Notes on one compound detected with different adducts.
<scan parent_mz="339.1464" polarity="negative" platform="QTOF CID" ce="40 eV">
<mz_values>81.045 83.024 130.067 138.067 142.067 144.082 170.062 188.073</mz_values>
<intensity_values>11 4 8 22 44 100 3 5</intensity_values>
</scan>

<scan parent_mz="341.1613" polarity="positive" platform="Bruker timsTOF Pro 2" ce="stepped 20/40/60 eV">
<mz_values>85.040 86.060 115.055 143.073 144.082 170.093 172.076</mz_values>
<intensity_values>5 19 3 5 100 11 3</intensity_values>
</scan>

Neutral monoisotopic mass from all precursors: 340.1537 from 339.1464 as [M-H]-; 340.1540 from 341.1613 as [M+H]+.
Formula:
C18H20N4O3
Assigned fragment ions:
from the [M+H]+ precursor, 170.093 C7H12N3O2+, 144.082 C10H10N+, 143.073 C10H9N+, 86.060 C4H8NO+, 85.040 C3H5N2O+
Identify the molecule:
1-[3-(5-methyl-1,3,4-oxadiazol-2-yl)morpholin-4-yl]-2-(7-methyl-1H-indol-3-yl)ethan-1-one
Canonical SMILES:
Cc1nnc(C2COCCN2C(=O)Cc2c[nH]c3c(C)cccc23)o1
